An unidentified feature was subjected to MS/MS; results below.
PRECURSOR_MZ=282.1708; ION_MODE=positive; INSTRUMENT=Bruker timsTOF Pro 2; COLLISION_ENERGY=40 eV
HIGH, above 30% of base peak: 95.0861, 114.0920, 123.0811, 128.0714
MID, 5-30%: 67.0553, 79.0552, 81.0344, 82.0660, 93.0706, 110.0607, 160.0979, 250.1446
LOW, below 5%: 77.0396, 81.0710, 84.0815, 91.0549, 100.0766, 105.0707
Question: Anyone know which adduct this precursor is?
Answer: [M+H]+
Question: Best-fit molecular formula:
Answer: C15H23NO4
Question: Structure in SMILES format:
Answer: COCC1(C(=O)O)CCCN1C(=O)C=C1CCCCC1
